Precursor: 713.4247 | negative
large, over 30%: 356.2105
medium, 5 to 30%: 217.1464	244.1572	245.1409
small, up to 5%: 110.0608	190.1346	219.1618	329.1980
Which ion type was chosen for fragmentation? [2M-H]-. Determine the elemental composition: C19H27N5O2. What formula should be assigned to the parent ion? C38H53N10O4-. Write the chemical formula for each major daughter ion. 356.2105 C19H26N5O2-, 245.1409 C13H17N4O-, 244.1572 C13H18N5-, 217.1464 C12H17N4-, 190.1346 C11H16N3-. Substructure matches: amide, nitrile, pyrrolidine. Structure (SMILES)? CC(C)c1n[nH]c(C2CN(C(=O)C3(C#N)CCOCC3)CC2C2CC2)n1. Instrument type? Bruker timsTOF Pro 2. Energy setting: 60 eV. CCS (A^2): 269.1.
